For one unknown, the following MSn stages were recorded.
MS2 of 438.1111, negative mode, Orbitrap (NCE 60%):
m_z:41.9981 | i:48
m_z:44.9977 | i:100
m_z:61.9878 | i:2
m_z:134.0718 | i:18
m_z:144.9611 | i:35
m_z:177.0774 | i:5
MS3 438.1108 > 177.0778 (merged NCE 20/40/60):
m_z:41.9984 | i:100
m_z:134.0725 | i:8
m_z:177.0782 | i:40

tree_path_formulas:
C19H22Cl2N5O3- -(C11H13Cl2NO2)-> C8H9N4O-
ADDUCT	[M+HCOO]-
FORMULA	C18H21Cl2N5O
SMILES	Cc1nc2n(n1)CC(NC(=O)N1CCCC1c1ccc(Cl)c(Cl)c1)CC2
